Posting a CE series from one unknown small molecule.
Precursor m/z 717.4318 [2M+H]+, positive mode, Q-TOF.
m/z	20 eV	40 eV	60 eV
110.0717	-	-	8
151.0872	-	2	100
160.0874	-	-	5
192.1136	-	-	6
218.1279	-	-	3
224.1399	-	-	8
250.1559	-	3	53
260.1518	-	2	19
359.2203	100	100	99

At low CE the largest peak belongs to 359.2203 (C18H27N6O2+); by high CE, 151.0872 (C8H11N2O+) is largest.
1. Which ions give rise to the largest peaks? 359.2203 C18H27N6O2+; 250.1559 C13H20N3O2+; 151.0872 C8H11N2O+
2. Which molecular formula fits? C18H26N6O2
3. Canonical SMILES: COC1CC(c2nnc3n2CCC3)N(C(=O)c2cc(C(C)C)n(C)n2)C1
